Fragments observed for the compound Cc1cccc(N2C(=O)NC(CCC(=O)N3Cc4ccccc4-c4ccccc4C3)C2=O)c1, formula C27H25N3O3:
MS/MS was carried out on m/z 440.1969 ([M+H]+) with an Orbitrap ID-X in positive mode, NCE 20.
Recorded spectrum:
m/z;RA;ion
196.1120;1.00;C14H14N+
333.1231;0.22;C20H17N2O3+
245.0921;0.20;C13H13N2O3+
440.1960;0.18;C27H26N3O3+
179.0855;0.16;C14H11+
84.0443;0.13;C4H6NO+
279.1494;0.06;C18H19N2O+
305.1286;0.04;C19H17N2O2+
